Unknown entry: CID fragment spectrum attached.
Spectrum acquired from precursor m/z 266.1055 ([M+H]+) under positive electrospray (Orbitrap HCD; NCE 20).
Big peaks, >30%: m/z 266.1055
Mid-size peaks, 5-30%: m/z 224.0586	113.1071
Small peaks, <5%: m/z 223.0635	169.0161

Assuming [M+H]+, subtracting the adduct gives 266.1055 - 1.0073 = 265.0982 Da for the neutral.
Searched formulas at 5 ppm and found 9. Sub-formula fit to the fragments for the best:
C13H16ClN3O +0.1 ppm, 100%
C6H15F4N5S -0.8 ppm, 100%
C12H16N3O2P +0.8 ppm, 100%
C11H12FN5O2 +2.7 ppm, 100%
Equally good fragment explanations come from C13H16ClN3O and C6H15F4N5S. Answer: C13H16ClN3O, with +0.1 ppm error and RDBE 7.
Here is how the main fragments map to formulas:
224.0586 C10H11ClN3O+, loss of C3H6
113.1071 C6H13N2+, loss of C7H4ClNO
The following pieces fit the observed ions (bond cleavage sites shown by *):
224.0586 *CN(CCN*)c1nc2cc(Cl)ccc2o1
113.1071 *N1CCNC(C)CC1
Annotation: CC1CCN(c2nc3cc(Cl)ccc3o2)CCN1, C13H16ClN3O
